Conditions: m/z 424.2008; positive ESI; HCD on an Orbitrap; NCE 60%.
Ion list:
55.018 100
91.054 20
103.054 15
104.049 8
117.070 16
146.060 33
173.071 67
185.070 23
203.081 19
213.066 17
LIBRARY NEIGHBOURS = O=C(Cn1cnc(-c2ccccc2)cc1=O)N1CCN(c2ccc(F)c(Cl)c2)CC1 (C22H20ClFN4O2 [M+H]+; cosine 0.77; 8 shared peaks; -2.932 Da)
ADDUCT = [M+H]+
CANDIDATE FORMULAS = C17H31F2N5OS2 (-0.7 ppm), C19H35ClFN3S2 (-2.3 ppm), C27H25N3O2 (-2.7 ppm), C25H24F3N3 (+3.1 ppm); 56 CHNOPSFCl formulas within 5 ppm
FORMULA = C27H25N3O2
DIAGNOSTIC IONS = 91.054 = benzyl/tropylium
GROUPS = amide, benzene ring, pyrimidine
SMILES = O=C(Cn1cnc(-c2ccccc2)cc1=O)NCCC(c1ccccc1)c1ccccc1
